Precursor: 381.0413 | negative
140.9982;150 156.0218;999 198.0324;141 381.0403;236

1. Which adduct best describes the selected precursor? [M-H]-
2. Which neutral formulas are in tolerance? C10H9F3N6O7 (+0.2 ppm), C17H16Cl2N2O4 (-0.4 ppm), C14H18ClF2N2O2PS (+0.7 ppm), C13H20Cl2N4OS2 (+7.9 ppm), C10H10ClF3N8O3 (-8.0 ppm); 205 CHNOPSFCl formulas within 10 ppm
3. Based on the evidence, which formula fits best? C17H16Cl2N2O4
4. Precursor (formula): C17H15Cl2N2O4-
5. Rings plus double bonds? 10
6. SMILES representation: COc1ccc(NC(=O)CC(=O)Nc2ccc(OC)c(Cl)c2)cc1Cl
7. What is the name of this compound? N,N'-bis(3-chloro-4-methoxyphenyl)propanediamide
8. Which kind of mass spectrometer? Bruker timsTOF Pro 2
9. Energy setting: 20 eV
10. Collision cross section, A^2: 217.4
